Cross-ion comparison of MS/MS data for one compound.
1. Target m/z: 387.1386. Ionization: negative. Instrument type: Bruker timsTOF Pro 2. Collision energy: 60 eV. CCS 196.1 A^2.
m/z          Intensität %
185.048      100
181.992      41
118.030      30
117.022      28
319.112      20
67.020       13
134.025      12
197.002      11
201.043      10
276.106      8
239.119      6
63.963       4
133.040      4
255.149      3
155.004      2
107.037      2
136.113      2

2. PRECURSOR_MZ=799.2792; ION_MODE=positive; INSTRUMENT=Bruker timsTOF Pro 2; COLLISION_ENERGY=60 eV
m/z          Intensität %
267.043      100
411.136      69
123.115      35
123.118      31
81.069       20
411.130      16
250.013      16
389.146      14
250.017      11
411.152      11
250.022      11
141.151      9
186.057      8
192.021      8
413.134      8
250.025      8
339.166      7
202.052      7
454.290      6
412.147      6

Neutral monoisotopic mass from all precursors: 388.1459 from 387.1386 as [M-H]-; 388.1450 from 799.2792 as [2M+Na]+.
formula	C20H24N2O4S
fragments	from the [M-H]- precursor, 319.112 C16H19N2O3S-, 185.048 C11H7NO2-, 181.992 C7H4NO3S-, 118.030 C7H4NO-, 117.022 C7H3NO-
name	N-{4-[(1-{bicyclo[2.2.1]heptan-2-yl}ethyl)sulfamoyl]phenyl}furan-2-carboxamide
smiles	O=C(Nc1ccc(S(=O)(=O)NC(C)C2CC3CCC2C3)cc1)c1ccco1
